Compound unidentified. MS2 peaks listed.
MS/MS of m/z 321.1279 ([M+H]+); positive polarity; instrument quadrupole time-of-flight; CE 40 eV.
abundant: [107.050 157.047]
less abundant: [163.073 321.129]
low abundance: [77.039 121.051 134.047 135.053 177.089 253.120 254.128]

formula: C14H14F2N6O
smiles: CN(Cc1ccc(OC(F)F)cc1)c1nc(N)nc2nc[nH]c12
name: N6-{[4-(difluoromethoxy)phenyl]methyl}-N6-methyl-7H-purine-2,6-diamine
